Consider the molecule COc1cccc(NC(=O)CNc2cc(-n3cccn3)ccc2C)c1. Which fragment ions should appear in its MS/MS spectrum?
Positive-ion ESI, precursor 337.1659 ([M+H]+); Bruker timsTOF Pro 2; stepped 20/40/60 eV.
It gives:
130.066=4%(C9H8N+) 131.071=4% 157.077=6%(C10H9N2+) 158.084=7%(C10H10N2+) 159.092=6%(C10H11N2+) 171.080=7% 186.103=100%(C11H12N3+) 337.167=9%(C19H21N4O2+)
